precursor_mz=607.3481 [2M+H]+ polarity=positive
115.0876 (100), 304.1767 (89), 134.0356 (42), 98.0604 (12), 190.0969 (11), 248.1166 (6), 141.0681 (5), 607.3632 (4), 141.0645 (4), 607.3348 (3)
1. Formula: C15H21N5O2
2. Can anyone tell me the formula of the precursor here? C30H43N10O4+
3. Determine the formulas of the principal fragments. 304.1767 C15H22N5O2+, 134.0356 C6H4N3O+, 115.0876 C5H11N2O+
4. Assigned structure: c1(C#N)cc(NC(=O)NCC2CCC(=O)N2)n(C(C)(C)C)c1
5. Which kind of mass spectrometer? Bruker timsTOF Pro 2
6. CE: stepped 20/40/60 eV
7. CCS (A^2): 235.2
